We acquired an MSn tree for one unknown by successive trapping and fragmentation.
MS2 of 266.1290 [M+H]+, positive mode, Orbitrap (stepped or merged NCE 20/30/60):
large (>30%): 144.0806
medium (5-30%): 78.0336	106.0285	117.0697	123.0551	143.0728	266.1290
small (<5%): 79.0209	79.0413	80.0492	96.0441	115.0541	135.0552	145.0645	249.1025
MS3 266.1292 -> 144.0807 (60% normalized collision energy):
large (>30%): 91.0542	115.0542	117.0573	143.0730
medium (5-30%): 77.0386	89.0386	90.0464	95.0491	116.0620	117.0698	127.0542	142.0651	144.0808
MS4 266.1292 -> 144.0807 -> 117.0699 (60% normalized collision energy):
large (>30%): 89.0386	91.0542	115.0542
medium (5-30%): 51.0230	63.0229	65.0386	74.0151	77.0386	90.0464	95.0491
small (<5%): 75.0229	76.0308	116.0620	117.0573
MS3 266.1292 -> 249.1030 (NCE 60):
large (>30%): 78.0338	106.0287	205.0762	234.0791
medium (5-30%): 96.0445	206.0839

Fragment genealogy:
C16H16N3O+ -(C6H6N2O)-> C10H10N+ -(CHN)-> C9H9+
C16H16N3O+ -(H3N)-> C16H13N2O+
State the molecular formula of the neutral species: C16H15N3O
Deduced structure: c1cncc(C(=O)NCCc2c[nH]c3ccccc23)c1
Common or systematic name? Nicotredole
